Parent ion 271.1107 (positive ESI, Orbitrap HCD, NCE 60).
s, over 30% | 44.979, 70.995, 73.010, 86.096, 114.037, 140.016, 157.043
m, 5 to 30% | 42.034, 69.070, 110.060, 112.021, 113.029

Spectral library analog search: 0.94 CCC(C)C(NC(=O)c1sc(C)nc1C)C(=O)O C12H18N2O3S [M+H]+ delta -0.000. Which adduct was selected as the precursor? [M+H]+. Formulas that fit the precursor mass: C11H20ClFO4 (0.0 ppm), C15H14F4 (+1.0 ppm), C12H18N2O3S (-1.4 ppm), C13H11FN6 (+1.9 ppm); 14 CHNOPSFCl formulas within 5 ppm. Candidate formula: C12H18N2O3S. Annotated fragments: 157.043 C6H9N2OS+, 140.016 C6H6NOS+, 114.037 C5H8NS+, 112.021 C5H6NS+, 86.096 C5H12N+. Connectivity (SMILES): c1(C)nc(C)sc1C(=O)NC(C)(C(=O)O)C(C)C.
